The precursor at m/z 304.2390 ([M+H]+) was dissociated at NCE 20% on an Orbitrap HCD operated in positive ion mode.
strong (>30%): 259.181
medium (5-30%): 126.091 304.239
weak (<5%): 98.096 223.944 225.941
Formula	C18H29N3O
Smiles	Cc1ccc(C(CNC(=O)C2CCCN(C)C2)N(C)C)cc1
